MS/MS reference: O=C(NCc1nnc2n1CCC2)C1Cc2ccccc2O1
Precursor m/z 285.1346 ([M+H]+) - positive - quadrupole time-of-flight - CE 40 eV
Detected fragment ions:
68.0499 / 3 C4H6N+; 82.0399 / 2 C3H4N3+; 91.0547 / 38 C7H7+; 93.0573 / 3; 110.0716 / 72 C5H8N3+; 119.0495 / 22 C8H7O+; 122.0717 / 100 C6H8N3+; 139.0984 / 41 C6H11N4+; 149.0827 / 4 C7H9N4+; 165.0786 / 2 C7H9N4O+.
CCS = 167.3
